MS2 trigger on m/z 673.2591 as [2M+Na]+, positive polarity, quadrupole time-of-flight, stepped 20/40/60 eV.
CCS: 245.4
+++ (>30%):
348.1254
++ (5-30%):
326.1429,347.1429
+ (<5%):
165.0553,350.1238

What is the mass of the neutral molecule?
325.1348
What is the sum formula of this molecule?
C16H23NO4S
Rings/DBs:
6
Predicted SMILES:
CN(C(=O)COc1ccc(S(C)(=O)=O)cc1)C1CCCCC1
